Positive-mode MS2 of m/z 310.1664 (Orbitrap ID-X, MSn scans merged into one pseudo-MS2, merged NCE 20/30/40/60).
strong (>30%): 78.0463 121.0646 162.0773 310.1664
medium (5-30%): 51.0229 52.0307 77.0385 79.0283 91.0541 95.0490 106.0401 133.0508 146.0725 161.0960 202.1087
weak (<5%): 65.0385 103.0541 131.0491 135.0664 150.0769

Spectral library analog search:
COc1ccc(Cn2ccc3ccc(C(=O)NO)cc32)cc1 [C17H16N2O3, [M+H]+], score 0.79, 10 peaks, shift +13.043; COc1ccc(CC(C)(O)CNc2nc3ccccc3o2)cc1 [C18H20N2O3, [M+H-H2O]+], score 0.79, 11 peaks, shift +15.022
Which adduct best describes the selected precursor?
[M+H-H2O]+
Molecule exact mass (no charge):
327.1695
Possible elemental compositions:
C9H23ClFN9O (-0.4 ppm), C17H21N5O2 (+0.5 ppm), C14H30FNO2S2 (-1.6 ppm), C17H29NOS2 (+1.9 ppm), C12H21F4N5O (+4.5 ppm); 14 CHNOPSFCl formulas within 5 ppm
Give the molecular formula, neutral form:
C17H21N5O2
Can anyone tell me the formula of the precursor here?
C17H20N5O+
Are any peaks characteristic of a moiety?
121.0646 = methoxybenzyl, 91.0541 = benzyl/tropylium, 77.0385 = phenyl
Tentative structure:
COc1ccc(CC(C)(O)CNc2ncnc3c2ncn3C)cc1
